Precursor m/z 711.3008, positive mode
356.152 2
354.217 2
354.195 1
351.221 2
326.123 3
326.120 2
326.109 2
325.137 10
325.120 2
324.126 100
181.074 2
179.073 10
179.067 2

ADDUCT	[2M+H]+
FORMULA	C17H25NO5S
PRECURSOR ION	C34H51N2O10S2+
SMILES	COC(=O)c1cc(CNS(=O)(=O)CC2CCCCC2)ccc1OC
INSTRUMENT	Bruker timsTOF Pro 2
COLLISION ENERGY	40 eV
CCS	255.8
